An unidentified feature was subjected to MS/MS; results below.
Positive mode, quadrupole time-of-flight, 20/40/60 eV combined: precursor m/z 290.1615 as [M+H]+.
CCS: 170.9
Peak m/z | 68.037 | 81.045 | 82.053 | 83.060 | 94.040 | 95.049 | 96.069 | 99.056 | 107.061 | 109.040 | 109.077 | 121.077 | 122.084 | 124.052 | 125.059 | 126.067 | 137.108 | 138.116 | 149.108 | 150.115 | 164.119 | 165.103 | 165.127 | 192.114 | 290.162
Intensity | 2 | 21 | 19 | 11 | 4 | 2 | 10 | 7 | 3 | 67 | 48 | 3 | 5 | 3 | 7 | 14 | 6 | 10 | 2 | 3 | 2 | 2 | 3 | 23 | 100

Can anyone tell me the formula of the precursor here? C14H20N5O2+. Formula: C14H19N5O2. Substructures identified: amide, imidazole, pyrazole. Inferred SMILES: Cn1cc(OC2CCCC2NC(=O)c2cncn2C)cn1.
